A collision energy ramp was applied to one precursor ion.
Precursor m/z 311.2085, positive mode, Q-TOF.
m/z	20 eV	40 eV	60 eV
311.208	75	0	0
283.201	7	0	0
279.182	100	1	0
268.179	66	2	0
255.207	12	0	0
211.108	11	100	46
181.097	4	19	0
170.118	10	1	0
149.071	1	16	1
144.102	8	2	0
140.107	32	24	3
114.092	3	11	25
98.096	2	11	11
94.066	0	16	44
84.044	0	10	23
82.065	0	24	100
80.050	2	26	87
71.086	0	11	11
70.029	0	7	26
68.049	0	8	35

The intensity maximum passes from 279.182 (C14H23N4O2+) at low energy to 82.065 (C5H8N+) at high energy.
1. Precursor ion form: [M+H]+
2. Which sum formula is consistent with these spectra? C15H26N4O3
3. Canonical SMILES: COCC1CC(OC)CN1C(=O)c1cn(CCC(C)C)nn1
